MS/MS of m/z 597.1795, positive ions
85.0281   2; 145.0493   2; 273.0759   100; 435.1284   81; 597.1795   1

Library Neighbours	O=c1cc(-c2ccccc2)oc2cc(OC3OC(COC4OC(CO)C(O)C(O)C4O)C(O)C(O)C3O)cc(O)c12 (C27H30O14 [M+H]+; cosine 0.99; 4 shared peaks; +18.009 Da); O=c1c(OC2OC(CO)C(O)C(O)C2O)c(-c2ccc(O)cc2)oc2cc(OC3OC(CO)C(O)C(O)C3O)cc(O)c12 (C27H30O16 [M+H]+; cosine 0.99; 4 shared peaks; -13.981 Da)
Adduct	[M+H]+
Formula	C27H32O15
Rdbe	12
Class	Organoheterocyclic compounds > Naphthopyrans
Np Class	Polyketides; Xanthones; Methyl xanthones
Smiles	COc1cc(OC2OC(COC3OC(CO)C(O)C(O)C3O)C(O)C(O)C2O)c2c(c1)cc(O)c1c(=O)cc(C)oc12
Name	Isorubrofusarin-6-O-|A-gentiobioside
Reported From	Senna tora, Senna obtusifolia
Instrument	Orbitrap ID-X
Collision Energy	NCE 20%
